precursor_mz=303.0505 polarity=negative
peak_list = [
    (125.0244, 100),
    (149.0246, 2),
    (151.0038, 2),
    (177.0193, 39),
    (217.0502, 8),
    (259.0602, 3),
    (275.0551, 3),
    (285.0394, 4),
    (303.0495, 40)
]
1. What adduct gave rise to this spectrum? [M-H]-
2. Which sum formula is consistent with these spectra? C15H12O7
3. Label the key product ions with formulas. 285.0394 C15H9O6-, 259.0602 C14H11O5-, 217.0502 C12H9O4-, 177.0193 C9H5O4-, 125.0244 C6H5O3-
4. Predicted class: Flavans
5. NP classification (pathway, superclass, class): Shikimates and Phenylpropanoids; Flavonoids
6. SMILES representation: O=C1c2c(O)cc(O)cc2OC(c2c(O)cccc2O)C1O
7. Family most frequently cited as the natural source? Lamiaceae
8. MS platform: Orbitrap ID-X
9. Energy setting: NCE 20%
